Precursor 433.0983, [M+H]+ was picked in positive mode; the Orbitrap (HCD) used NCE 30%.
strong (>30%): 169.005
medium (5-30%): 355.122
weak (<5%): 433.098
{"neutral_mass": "432.0911", "formula": "C21H21ClN2O4S", "smiles": "COc1ccc(Cl)cc1C(=O)N(CC1CCCO1)c1nc2c(OC)cccc2s1"}
